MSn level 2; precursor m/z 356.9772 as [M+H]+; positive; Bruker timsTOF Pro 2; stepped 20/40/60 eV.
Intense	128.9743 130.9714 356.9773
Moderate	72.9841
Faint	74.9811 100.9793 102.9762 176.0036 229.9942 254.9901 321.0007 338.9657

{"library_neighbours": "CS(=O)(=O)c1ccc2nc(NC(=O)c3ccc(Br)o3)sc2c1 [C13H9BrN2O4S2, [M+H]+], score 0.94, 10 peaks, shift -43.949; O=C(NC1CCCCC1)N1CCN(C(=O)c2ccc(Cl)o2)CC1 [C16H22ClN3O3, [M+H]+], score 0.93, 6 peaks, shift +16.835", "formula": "C13H9ClN2O4S2", "precursor_ion": "C13H10ClN2O4S2+", "smiles": "CS(=O)(=O)c1ccc2nc(NC(=O)c3ccc(Cl)o3)sc2c1"}
